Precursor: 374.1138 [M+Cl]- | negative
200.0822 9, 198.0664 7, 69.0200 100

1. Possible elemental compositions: C16H17N7O2 (+0.1 ppm), C18H20F3NO2 (-0.6 ppm), C15H27ClFNO2S (+2.6 ppm), C10H23Cl2N9 (-2.8 ppm), C13H23F6NS (-3.4 ppm); 26 CHNOPSFCl formulas within 5 ppm
2. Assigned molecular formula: C16H17N7O2
3. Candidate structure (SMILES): Cn1ccnc1C(=O)c1cccc(NC(=O)CCCn2cnnn2)c1
4. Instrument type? Orbitrap ID-X
5. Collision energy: NCE 60
